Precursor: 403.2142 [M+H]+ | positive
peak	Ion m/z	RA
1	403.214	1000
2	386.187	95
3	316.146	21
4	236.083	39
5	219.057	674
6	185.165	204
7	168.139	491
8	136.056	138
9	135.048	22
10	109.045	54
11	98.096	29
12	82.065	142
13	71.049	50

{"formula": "C21H27FN4O3", "smiles": "Cc1cc(F)ccc1-n1cc(O)c(C(=O)N2CCC(C3OCCCC3N)CC2)n1", "name": "3-[4-(3-aminooxan-2-yl)piperidine-1-carbonyl]-1-(4-fluoro-2-methylphenyl)-1H-pyrazol-4-ol", "instrument": "Bruker timsTOF Pro 2", "collision_energy": "stepped 20/40/60 eV", "ccs": "202.3"}
